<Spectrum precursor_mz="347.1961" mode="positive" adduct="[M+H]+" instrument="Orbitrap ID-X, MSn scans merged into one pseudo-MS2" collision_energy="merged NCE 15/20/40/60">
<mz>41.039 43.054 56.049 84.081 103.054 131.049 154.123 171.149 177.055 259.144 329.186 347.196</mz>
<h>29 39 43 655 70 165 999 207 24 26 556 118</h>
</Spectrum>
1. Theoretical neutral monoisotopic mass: 346.1893
2. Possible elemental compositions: C16H30ClF3O2 (+0.5 ppm), C14H27ClN6O2 (+1.2 ppm), C19H26N2O4 (-1.3 ppm), C13H27N6O3P (+1.7 ppm); 21 CHNOPSFCl formulas within 5 ppm
3. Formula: C19H26N2O4
4. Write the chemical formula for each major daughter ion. 329.186 C19H25N2O3+, 171.149 C9H19N2O+, 154.123 C9H16NO+, 131.049 C9H7O+, 84.081 C5H10N+
5. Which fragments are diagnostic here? 84.081 = tetrahydropyridinium (piperidine type)
6. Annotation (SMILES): CC(C)C(=O)NC1CCCN(C(=O)CCc2ccccc2C(=O)O)C1
